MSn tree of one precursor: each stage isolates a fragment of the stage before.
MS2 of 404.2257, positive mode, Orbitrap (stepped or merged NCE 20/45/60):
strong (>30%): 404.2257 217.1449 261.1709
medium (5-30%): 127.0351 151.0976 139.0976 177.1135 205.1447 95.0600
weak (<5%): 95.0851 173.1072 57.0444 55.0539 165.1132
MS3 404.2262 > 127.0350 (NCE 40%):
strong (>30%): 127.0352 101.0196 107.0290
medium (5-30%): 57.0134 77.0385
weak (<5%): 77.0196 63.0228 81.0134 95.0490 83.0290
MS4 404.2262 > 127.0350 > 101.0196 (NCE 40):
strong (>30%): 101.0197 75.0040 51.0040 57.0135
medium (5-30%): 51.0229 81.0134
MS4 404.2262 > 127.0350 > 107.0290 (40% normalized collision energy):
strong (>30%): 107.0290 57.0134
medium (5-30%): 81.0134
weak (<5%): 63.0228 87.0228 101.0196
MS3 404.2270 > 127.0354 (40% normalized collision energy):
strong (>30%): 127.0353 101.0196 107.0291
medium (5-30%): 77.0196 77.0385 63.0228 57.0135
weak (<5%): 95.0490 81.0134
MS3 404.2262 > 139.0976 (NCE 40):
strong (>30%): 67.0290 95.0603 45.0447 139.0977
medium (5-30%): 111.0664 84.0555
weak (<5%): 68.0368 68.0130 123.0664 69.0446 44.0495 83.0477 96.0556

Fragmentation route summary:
C21H28F2N5O+ -(C14H23N5O)-> C7H5F2+ -(C2H2)-> C5H3F2+
C21H28F2N5O+ -(C14H23N5O)-> C7H5F2+ -(FH)-> C7H4F+
C21H28F2N5O+ -(C15H17F2NO)-> C6H11N4+
{"adduct": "[M+H]+", "formula": "C21H27F2N5O", "smiles": "C(=O)(CCC1CCCN(c2cc(NCC)ncn2)C1)NCc1cc(F)cc(F)c1"}
